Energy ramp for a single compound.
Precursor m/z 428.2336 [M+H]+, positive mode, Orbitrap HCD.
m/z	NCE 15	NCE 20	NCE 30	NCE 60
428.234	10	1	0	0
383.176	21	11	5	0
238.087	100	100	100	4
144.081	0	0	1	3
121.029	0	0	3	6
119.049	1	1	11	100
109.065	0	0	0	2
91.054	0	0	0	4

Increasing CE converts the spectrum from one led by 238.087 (C15H12NO2+) to one led by 119.049 (C8H7O+).
1. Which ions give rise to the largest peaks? 383.176 C25H23N2O2+, 238.087 C15H12NO2+, 119.049 C8H7O+
2. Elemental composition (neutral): C27H29N3O2
3. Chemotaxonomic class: Benzene and substituted derivatives / Anilides
4. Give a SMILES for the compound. Cc1ccccc1C(=O)Nc1ccc(C(=O)N2CCCC(N(C)C)c3ccccc32)cc1
5. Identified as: Mozavaptan
